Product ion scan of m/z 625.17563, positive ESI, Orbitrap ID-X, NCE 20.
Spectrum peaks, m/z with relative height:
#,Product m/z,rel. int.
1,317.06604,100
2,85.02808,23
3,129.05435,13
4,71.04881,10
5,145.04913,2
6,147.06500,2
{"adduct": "[M+H]+", "formula": "C28H32O16", "smiles": "OC1C(O)C(C)OC(OCC2OC(Oc3c(-c4ccc(O)c(OC)c4)oc4cc(O)cc(O)c4c3=O)C(O)C(O)C2O)C1O", "name": "Narcissoside", "reported_from": "Calendula officinalis, Ginkgo biloba, Artemisia capillaris and others"}
